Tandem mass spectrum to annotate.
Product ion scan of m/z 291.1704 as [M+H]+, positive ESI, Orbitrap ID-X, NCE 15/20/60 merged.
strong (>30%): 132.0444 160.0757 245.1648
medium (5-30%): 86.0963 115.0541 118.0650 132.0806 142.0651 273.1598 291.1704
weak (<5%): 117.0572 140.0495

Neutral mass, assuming [M+H]+: 291.1704 - 1.0073 = 290.1631 Da.
With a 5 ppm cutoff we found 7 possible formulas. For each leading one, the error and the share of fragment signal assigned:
C16H22N2O3 +0.3 ppm, 99%
C14H24F2N2S +1.0 ppm, 4%
C9H22N8OS -2.1 ppm, 6%
C11H23ClN6O +3.2 ppm, 4%
Discriminating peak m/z 160.0757: C16H22N2O3 explains as C10H10NO+; C9H22N8OS has no candidate.
Fragment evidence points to C16H22N2O3; deviation +0.3 ppm, 7 rings plus double bonds.
Which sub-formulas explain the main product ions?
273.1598 C16H21N2O2+, loss of water (H2O)
245.1648 C15H21N2O+, loss of formic acid (or H2O + CO) (CH2O2)
160.0757 C10H10NO+, loss of C6H13NO2
142.0651 C10H8N+, loss of C6H15NO3
132.0806 C9H10N+, loss of C7H13NO3
132.0444 C8H6NO+, loss of C8H17NO2
118.0650 C8H8N+, loss of C8H15NO3
115.0541 C9H7+, loss of C7H16N2O3
86.0963 C5H12N+, loss of C11H11NO3; leucine/isoleucine immonium
Give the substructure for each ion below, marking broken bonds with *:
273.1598 *C(=O)C(NC(=O)N1CCCc2ccccc21)C(C)CC
245.1648 *C(NC(=O)N1CCCc2ccccc21)C(C)CC
160.0757 *C(=O)N1CCCc2ccccc21
132.0806 *N1CCCc2ccccc21
All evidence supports C16H22N2O3 with the connectivity N1(C(=O)NC(C(=O)O)C(C)CC)CCCc2ccccc21.
Caveat: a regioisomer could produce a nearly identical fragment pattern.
